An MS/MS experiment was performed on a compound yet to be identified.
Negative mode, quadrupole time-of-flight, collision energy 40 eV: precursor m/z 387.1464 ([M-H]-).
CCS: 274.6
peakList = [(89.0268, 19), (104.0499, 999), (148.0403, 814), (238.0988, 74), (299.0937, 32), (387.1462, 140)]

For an [M-H]- ion, the uncharged species has mass 387.1464 + 1.0073 = 388.1537 Da.
Within 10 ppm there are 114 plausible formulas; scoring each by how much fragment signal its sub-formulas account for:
C22H20N4O3 +0.4 ppm, 100%
C12H18F2N10O3 +1.4 ppm, 100%
C15H20N10OS -1.4 ppm, 100%
C17H21ClN8O +2.6 ppm, 100%
C16H21N8O2P +3.0 ppm, 100%
Result: C22H20N4O3 (+0.4 ppm, RDBE 15). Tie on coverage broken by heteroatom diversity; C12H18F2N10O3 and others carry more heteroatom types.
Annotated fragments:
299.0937 C18H11N4O-, loss of C4H8O2
238.0988 C14H12N3O-, loss of C8H7NO2
148.0403 C8H6NO2-, loss of C14H13N3O
104.0499 C7H6N-, loss of C15H13N3O3
Annotation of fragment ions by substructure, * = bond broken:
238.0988 *C(=O)Nc1cc(CC2CC2)nn1-c1ccccc1
148.0403 *c1cccc2c1oc(=O)n2C
The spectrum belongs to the C22H20N4O3 compound Cn1c(=O)oc2c(C(=O)Nc3cc(CC4CC4)nn3-c3ccccc3)cccc21.
